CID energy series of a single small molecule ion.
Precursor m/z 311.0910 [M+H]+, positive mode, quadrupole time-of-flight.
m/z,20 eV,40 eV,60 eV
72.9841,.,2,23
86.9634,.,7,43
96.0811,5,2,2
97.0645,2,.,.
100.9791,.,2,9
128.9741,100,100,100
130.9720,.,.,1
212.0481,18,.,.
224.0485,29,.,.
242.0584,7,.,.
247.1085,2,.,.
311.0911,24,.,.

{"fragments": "224.0485 C11H11ClNO2+, 212.0481 C10H11ClNO2+, 128.9741 C5H2ClO2+, 72.9841 C3H2Cl+", "formula": "C13H15ClN4O3", "smiles": "O=C(c1ccoc1Cl)N1CCCC(O)(Cn2ccnn2)C1"}
